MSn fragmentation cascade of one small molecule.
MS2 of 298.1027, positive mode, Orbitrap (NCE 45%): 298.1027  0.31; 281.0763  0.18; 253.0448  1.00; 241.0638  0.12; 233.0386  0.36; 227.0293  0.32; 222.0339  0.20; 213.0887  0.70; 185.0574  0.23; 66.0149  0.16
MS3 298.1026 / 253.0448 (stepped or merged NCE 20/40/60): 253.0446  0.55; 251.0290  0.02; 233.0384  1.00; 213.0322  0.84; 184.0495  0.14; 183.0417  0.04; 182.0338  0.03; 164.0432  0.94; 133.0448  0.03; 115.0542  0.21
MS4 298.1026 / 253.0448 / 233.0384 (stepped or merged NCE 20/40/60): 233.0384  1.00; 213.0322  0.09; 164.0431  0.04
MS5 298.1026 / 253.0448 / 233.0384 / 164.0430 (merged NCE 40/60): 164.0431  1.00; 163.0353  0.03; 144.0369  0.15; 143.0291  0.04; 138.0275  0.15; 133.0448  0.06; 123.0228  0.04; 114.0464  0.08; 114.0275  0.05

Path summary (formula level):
C13H14F6N+, minus C2H7N gives C11H7F6+, minus FH gives C11H6F5+, minus CF3 gives C10H6F2+
How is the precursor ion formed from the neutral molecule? [M+H]+. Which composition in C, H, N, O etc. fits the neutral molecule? C13H13F6N. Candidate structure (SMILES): FC(F)(F)c1cc(C2CCCCN2)cc(C(F)(F)F)c1.
